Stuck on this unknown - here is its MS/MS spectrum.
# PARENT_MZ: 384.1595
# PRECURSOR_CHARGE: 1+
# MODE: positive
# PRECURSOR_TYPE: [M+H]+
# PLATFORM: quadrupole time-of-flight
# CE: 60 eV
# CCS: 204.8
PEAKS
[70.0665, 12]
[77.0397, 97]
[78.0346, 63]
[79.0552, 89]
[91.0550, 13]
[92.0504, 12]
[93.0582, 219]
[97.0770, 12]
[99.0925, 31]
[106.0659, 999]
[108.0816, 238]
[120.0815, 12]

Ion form [M+H]+; neutral M computed as 384.1595 - 1.0073 = 383.1522.
Elemental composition C20H22ClN5O (+2.4 ppm, RDBE 12), picked from 95 formulas within 10 ppm.
Working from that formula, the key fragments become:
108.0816 C7H10N+, loss of C13H13ClN4O
106.0659 C7H8N+, loss of C13H15ClN4O
93.0582 C6H7N+, loss of C14H16ClN4O
79.0552 C6H7+, loss of C14H16ClN5O
77.0397 C6H5+, loss of C14H18ClN5O; phenyl
It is 1-{[3-(4-chlorophenyl)-1,2,4-oxadiazol-5-yl]methyl}-4-[(2-methylpyridin-3-yl)methyl]piperazine, C20H22ClN5O; SMILES string Cc1ncccc1CN1CCN(Cc2nc(-c3ccc(Cl)cc3)no2)CC1.
Remember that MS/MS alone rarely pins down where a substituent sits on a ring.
